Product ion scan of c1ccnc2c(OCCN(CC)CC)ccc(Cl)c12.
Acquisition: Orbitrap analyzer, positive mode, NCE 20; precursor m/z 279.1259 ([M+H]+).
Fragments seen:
above 30% of base peak: 100.1119 [C6H14N+]
5-30%: 206.0371 [C11H9ClNO+]; 279.1269 [C15H20ClN2O+]
